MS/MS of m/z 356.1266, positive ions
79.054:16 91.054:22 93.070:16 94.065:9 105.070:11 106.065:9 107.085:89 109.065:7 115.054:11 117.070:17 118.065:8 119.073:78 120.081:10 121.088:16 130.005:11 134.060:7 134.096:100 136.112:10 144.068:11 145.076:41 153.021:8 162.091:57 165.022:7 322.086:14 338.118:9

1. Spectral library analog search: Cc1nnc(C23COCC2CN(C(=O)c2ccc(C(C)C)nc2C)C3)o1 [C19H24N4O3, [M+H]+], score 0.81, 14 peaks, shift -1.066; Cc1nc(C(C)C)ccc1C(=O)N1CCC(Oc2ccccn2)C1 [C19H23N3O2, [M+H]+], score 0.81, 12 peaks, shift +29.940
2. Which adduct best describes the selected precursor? [M+H]+
3. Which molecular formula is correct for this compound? C18H18ClN5O
4. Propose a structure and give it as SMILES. CC(C)c1ccc(C(=O)Nc2ccn(-c3ncccc3Cl)n2)c(C)n1
5. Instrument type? Orbitrap ID-X
6. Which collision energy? NCE 60%
